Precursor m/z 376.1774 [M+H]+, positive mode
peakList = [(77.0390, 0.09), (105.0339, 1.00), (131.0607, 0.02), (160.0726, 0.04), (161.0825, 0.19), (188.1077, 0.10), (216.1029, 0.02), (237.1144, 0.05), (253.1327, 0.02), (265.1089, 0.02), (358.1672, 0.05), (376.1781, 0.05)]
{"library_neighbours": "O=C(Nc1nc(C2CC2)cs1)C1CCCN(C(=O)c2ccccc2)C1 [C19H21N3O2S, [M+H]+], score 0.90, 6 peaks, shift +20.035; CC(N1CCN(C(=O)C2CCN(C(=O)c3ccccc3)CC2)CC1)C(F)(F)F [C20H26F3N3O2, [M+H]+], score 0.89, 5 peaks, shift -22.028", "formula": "C21H21N5O2", "smiles": "O=C(Nc1cc(-c2ccncc2)n[nH]1)C1CCN(C(=O)c2ccccc2)CC1", "name": "1-benzoyl-N-[3-(pyridin-4-yl)-1H-pyrazol-5-yl]piperidine-4-carboxamide", "instrument": "Bruker timsTOF Pro 2", "collision_energy": "40 eV", "ccs": "199.2"}
